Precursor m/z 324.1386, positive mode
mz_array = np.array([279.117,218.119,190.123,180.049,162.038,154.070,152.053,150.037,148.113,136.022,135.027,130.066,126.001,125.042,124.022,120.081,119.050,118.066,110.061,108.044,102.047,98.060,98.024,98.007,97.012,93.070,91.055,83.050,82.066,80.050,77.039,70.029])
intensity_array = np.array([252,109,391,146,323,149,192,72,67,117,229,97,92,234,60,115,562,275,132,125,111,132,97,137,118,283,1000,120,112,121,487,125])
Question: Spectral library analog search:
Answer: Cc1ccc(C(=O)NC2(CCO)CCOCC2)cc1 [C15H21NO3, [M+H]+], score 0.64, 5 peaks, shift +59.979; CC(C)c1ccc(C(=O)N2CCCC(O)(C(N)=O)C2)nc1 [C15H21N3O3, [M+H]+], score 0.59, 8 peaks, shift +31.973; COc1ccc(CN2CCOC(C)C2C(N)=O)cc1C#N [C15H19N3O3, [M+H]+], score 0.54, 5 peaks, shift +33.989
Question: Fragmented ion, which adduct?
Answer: [M+H]+
Question: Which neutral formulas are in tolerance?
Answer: C10H16F3N7O2 (-1.3 ppm), C15H21N3O3S (+3.0 ppm), C9H22N7O2PS (+6.2 ppm); 42 CHNOPSFCl formulas within 10 ppm
Question: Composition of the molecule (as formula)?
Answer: C15H21N3O3S
Question: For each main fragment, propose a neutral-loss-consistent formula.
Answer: 279.117 C14H19N2O2S+; 162.038 C9H8NS+; 135.027 C8H7S+
Question: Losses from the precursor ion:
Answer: CH3NO (formamide (or NH3 + CO)) to 279.117
Question: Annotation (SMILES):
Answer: NC(=O)C1(O)CCN(C(=O)c2scnc2C2CCCC2)CC1
Question: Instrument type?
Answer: Bruker timsTOF Pro 2
Question: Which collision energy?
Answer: 60 eV
Question: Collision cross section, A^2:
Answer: 175.8
